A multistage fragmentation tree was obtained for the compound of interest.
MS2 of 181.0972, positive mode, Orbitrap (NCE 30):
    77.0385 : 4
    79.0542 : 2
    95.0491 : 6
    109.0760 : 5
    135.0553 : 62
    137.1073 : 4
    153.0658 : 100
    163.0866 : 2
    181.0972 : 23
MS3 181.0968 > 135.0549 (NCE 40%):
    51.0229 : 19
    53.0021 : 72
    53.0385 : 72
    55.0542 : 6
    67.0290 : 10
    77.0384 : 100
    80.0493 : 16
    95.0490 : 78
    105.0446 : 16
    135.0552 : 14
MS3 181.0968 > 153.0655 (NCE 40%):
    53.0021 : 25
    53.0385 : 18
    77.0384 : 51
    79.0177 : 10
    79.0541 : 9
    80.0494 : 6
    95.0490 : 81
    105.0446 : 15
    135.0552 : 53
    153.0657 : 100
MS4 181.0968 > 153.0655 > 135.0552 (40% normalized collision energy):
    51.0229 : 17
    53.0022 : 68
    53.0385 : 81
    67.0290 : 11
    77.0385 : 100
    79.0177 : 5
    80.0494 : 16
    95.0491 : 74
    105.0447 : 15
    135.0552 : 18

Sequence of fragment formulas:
C9H13N2O2+ -(C2H6O)-> C7H7N2O+
C9H13N2O2+ -(C2H4)-> C7H9N2O2+ -(H2O)-> C7H7N2O+
State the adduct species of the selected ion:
[M+H]+
What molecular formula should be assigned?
C9H12N2O2
Structure, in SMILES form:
CCn1nc(C2CC2)cc1C(=O)O
Name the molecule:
3-cyclopropyl-1-ethyl-1H-pyrazole-5-carboxylic acid
